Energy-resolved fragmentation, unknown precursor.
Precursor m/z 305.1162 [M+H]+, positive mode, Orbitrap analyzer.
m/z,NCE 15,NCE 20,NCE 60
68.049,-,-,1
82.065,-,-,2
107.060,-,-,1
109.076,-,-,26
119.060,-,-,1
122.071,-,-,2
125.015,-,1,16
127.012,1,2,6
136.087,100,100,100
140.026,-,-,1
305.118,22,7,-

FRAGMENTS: 136.087 C7H10N3+, 125.015 C7H6Cl+, 109.076 C6H9N2+
FORMULA: C15H17ClN4O
SMILES: Cn1ncc2c1CCNC2C(=O)NCc1ccc(Cl)cc1
